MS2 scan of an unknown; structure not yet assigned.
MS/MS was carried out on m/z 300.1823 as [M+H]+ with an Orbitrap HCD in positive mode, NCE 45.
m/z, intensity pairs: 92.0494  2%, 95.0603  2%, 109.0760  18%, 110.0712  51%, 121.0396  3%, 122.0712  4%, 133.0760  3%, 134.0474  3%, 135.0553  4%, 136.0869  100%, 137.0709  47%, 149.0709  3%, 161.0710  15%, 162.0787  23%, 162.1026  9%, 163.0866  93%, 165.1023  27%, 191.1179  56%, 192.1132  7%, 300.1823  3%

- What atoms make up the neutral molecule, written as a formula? C16H21N5O
- Which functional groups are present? aniline nitrogen, pyridine, piperazine, pyrimidine
- Molecular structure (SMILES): CCOc1cccnc1N1CCN(c2cc(C)ncn2)CC1
